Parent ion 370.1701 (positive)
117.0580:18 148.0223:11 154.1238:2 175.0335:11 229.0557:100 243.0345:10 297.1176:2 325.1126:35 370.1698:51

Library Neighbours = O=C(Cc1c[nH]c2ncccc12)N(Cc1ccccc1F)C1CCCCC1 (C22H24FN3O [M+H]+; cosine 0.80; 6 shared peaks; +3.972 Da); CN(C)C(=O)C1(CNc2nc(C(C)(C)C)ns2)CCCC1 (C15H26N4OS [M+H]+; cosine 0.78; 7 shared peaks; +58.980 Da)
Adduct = [M+H]+
Formula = C19H23N5OS
Neutral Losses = C2H7N (dimethylamine or ethylamine) to 325.1126
Smiles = CN(C)C(=O)C1(CNc2nn3cc(-c4ccccc4)nc3s2)CCCC1
Instrument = Bruker timsTOF Pro 2
Collision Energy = stepped 20/40/60 eV
Ccs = 197.8
